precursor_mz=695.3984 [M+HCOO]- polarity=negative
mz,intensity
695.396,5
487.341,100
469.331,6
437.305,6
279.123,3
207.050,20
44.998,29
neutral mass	650.4030
formula	C36H58O10
fragments	487.341 C30H47O5-; 207.050 C7H11O7-; 44.998 CHO2-
class	Prenol lipids / Terpene glycosides
groups	ester; alcohol; glycoside
smiles	CC1CCC2(C(=O)OC3OC(CO)C(O)C(O)C3O)CCC3(C)C(=CCC4C5(C)CCC(O)C(C)(CO)C5CCC43C)C2C1(C)O
name	Pedunculoside
main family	Aquifoliaceae
instrument	Orbitrap ID-X, MSn scans merged into one pseudo-MS2
collision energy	merged NCE 20/30/40/60
